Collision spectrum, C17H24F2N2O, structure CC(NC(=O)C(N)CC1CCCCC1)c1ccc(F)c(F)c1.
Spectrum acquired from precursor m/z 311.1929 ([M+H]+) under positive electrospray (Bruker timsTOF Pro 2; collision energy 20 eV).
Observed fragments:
S (30-100%) at m/z 126.1286 [C8H16N+] / 141.0519 [C8H7F2+].
M (5-30%) at m/z 171.1499 [C9H19N2O+] / 311.1929 [C17H25F2N2O+].
CCS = 180.1
